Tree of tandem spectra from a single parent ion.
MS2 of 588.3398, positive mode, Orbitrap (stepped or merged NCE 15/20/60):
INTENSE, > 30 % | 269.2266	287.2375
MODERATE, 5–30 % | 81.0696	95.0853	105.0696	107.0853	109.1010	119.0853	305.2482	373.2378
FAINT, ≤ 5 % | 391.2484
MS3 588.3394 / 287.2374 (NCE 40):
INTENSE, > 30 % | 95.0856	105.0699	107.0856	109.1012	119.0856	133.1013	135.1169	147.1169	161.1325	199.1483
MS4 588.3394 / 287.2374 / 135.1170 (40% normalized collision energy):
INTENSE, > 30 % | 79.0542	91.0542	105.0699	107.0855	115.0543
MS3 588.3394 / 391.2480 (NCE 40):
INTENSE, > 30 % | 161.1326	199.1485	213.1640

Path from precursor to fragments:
C29H50NO11+, minus C9H19NO10 gives C20H31O+, minus C10H16O gives C10H15+
C29H50NO11+, minus C6H15NO6 gives C23H35O5+
Precursor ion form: [M+NH4]+
Anyone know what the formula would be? C29H46O11
Deduced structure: C=C1C(OC2OC(CO)C(O)C(O)C2O)CC2C(C)(C)C(O)CCC2(C)C1CCC(C)=CCOC(=O)CC(=O)O
